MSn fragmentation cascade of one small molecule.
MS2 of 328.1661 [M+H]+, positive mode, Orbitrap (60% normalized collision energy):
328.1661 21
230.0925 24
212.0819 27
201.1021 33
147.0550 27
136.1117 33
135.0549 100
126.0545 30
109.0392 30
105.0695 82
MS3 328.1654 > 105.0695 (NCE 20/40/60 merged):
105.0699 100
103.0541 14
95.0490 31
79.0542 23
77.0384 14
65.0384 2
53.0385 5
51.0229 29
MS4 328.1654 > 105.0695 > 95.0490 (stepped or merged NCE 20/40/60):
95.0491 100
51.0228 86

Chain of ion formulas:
C18H22N3O3+ -(C10H13N3O3)-> C8H9+
formula	C18H21N3O3
smiles	CN1CC2(CC3CCC(C2)N3c2nc3ccccc3o2)OCC1=O
